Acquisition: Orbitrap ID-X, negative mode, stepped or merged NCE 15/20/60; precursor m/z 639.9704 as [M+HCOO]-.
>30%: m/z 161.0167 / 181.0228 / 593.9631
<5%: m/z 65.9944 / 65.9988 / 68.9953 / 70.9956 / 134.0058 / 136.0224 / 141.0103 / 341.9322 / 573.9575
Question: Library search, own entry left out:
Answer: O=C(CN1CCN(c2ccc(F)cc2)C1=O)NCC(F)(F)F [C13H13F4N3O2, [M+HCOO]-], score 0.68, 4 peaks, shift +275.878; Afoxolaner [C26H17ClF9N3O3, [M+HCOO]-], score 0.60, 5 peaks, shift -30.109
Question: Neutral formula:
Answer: C20H14Cl3F6N3O3S
Question: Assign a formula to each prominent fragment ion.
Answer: 593.9631 C20H13Cl3F6N3O3S-; 161.0167 C5H3F2N2O2-; 136.0224 C7H6NS-
Question: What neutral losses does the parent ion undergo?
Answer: CH2O2 (formic acid from the adduct) to 593.9631
Question: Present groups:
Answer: amide; benzene ring; thiophene; trifluoromethyl; aryl chloride
Question: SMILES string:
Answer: Cc1cc(C2=NOC(c3cc(Cl)c(Cl)c(Cl)c3)(C(F)(F)F)C2)sc1C(=O)NCC(=O)NCC(F)(F)F
Question: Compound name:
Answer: Lotilaner
